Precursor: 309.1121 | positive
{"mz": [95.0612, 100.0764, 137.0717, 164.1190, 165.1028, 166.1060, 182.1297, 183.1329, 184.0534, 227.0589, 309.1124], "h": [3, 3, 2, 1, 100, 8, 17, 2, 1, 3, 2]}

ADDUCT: [M+H]+
FORMULA: C14H17ClN4O2
SMILES: n1(C)cc(C2OCCCC2NC(=O)c2cc(Cl)c[nH]2)cn1
INSTRUMENT: Bruker timsTOF Pro 2
COLLISION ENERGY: 20 eV
CCS: 176.0
